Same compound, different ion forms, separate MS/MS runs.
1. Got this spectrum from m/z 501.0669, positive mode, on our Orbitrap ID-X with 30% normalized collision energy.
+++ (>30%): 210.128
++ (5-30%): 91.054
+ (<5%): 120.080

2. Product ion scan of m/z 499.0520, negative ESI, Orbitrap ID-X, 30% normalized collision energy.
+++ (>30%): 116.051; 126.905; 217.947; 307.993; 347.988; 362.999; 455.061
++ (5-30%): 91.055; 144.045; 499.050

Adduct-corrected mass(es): 500.0596 from 501.0669 as [M+H]+; 500.0593 from 499.0520 as [M-H]-.
1. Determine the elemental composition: C23H21IN2O3
2. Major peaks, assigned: from the [M+H]+ precursor, 210.128 C15H16N+, 120.080 C8H10N+, 91.054 C7H7+
3. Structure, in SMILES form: O=C(O)c1cc(I)ccc1NC(=O)C(Cc1ccccc1)NCc1ccccc1
